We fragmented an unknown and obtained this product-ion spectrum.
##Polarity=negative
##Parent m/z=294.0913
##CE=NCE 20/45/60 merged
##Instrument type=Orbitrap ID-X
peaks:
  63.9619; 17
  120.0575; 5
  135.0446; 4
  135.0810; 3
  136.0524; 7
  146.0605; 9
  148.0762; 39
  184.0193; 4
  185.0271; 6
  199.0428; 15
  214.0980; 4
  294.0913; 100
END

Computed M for [M-H]-: 294.0913 + 1.0073 = 295.0986
We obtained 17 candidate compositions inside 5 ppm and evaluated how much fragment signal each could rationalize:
C8H18ClN7OS +1.3 ppm, 82%
C13H17N3O3S -1.6 ppm, 100%
C21H13NO -3.9 ppm, 72%
C8H18ClN7OS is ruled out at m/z 63.9619, a fragment that C13H17N3O3S explains as O2S-.
best_formula=C13H17N3O3S ppm_error=-1.6 rdbe=7
Product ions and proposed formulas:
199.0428 C9H11O3S-, loss of C4H5N3
185.0271 C8H9O3S-, loss of C5H7N3
135.0810 C9H11O-, loss of C4H5N3O2S
63.9619 O2S-, loss of C13H16N3O
Substructure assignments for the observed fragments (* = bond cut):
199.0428 *S(=O)(=O)c1cc(C)c(OC)cc1C
135.0810 *c1cc(C)c(OC)cc1C
The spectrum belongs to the C13H17N3O3S compound COc1cc(C)c(S(=O)(=O)Nc2cn[nH]c2C)cc1C.
